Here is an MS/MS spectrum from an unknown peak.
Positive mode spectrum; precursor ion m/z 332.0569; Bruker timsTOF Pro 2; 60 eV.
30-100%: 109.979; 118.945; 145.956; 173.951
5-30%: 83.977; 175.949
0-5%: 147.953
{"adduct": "[M+H]+", "formula": "C13H15Cl2N3O3", "rdbe": "7", "name": "2-[1-(3,5-dichloropyridine-4-carbonyl)-3-hydroxypiperidin-3-yl]acetamide", "smiles": "NC(=O)CC1(O)CCCN(C(=O)c2c(Cl)cncc2Cl)C1"}
